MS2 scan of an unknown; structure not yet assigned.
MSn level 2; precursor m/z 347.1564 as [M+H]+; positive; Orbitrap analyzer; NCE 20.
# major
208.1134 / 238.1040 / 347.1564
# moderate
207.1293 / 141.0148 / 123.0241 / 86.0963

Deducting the [M+H]+ adduct from the precursor gives 347.1564 - 1.0073 = 346.1491 Da.
33 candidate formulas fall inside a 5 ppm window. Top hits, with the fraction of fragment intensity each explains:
C19H20F2N2O2 -0.5 ppm, 100%
C14H21ClF2N6 +2.0 ppm, 100%
C16H21F3N2O3 -3.8 ppm, 100%
Fragment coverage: C19H20F2N2O2 equals C14H21ClF2N6. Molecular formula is C19H20F2N2O2 (-0.5 ppm, RDBE 10).
How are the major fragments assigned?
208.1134 C12H15FNO+, loss of C7H6FNO
207.1293 C12H16FN2+, loss of C7H5FO2
123.0241 C7H4FO+, loss of C12H17FN2O
86.0963 C5H12N+, loss of C14H9F2NO2
Verdict: CC(C)(CNC(=O)c1ccccc1F)CNC(=O)c1ccccc1F (formula C19H20F2N2O2).
